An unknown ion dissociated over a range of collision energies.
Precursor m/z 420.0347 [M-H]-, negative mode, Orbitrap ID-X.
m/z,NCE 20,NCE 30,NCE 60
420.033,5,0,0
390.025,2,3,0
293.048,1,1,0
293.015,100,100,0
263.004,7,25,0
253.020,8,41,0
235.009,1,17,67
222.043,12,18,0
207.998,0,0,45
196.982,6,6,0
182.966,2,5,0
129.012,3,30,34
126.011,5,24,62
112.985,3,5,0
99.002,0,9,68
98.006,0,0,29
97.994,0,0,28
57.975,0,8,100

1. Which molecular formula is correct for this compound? C19H17Cl2N3O2S
2. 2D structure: O=C(CSc1ncc(CO)n1Cc1ccc(Cl)cc1)Nc1cccc(Cl)c1
